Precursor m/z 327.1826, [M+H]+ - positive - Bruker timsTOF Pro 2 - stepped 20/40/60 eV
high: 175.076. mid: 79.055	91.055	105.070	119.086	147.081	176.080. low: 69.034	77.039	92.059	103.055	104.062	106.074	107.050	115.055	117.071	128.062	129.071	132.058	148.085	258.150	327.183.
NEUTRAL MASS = 326.1743
PRECURSOR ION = C18H23N4O2+
FRAGMENTS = 175.076 C11H11O2+; 147.081 C10H11O+; 91.055 C7H7+
FORMULA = C18H22N4O2
RDBE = 10
GROUPS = amide; piperidine; furan
SMILES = O=C(c1cc(C2CC2)oc1C1CC1)N1CCCC(n2cncn2)C1
NAME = 1-(2,5-dicyclopropylfuran-3-carbonyl)-3-(1H-1,2,4-triazol-1-yl)piperidine
